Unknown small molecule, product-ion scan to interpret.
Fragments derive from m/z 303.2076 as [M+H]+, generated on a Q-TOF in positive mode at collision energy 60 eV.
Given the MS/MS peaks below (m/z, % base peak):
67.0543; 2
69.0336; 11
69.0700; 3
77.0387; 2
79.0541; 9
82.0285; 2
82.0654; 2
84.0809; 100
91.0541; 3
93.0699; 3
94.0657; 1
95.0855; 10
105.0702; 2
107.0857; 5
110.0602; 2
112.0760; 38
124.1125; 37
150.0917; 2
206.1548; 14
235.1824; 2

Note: [M+H]+ assumed; M = 303.2076 - 1.0073 = 302.2003 Da.
There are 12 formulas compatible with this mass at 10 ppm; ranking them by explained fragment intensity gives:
C18H26N2O2 +3.0 ppm, 99%
C11H23FN8O +8.1 ppm, 99%
C15H27FN2O3 -0.8 ppm, 90%
Parsimony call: C18H26N2O2 (+3.0 ppm, RDBE 7) beats C11H23FN8O, which covers the fragments equally but needs more heteroatom kinds.
Subformula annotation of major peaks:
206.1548 C13H20NO+, loss of C5H7NO
124.1125 C8H14N+, loss of C10H13NO2
112.0760 C6H10NO+, loss of C12H17NO
84.0809 C5H10N+, loss of C13H17NO2; tetrahydropyridinium (piperidine type)
69.0336 C4H5O+, loss of C14H22N2O
Here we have 2-(1-cyclopropanecarbonylpiperidine-3-carbonyl)-2,3,3a,4,7,7a-hexahydro-1H-isoindole, C18H26N2O2, whose SMILES is C1CCC(C(=O)N2CC3CC=CCC3C2)CN1C(=O)C1CC1.
